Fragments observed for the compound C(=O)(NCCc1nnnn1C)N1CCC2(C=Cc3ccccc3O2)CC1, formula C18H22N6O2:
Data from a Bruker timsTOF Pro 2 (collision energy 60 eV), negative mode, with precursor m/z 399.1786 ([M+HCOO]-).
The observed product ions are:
93.033 11 C6H5O-
94.066 40 C6H8N-
97.053 7 C3H5N4-
106.042 10
118.030 7
120.044 7 C7H6NO-
121.068 10
157.065 9 C11H9O-
171.081 100 C12H11O-
173.098 8 C12H13O-
198.093 17 C13H12NO-
200.109 21 C13H14NO-
Ion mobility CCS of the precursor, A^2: 199.9
